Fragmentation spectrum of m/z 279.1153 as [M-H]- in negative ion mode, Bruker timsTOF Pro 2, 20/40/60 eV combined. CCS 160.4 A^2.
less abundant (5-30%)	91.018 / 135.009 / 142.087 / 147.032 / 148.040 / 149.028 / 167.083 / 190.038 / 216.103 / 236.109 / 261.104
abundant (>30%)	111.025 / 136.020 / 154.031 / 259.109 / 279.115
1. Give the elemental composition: C14H17FN2O3
2. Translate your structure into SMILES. NC(=O)CN(C(=O)c1c(O)cccc1F)C1CCCC1
